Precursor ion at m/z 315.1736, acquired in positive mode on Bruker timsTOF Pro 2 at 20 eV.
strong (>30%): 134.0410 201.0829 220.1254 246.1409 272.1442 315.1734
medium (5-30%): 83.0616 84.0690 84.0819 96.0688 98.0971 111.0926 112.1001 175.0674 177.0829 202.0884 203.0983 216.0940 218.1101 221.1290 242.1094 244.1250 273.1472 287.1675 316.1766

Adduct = [M+H]+
Formula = C16H19FN6
Smiles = CN(C)C1CN(Cc2ccc(C#N)cc2F)CC1n1ccnn1
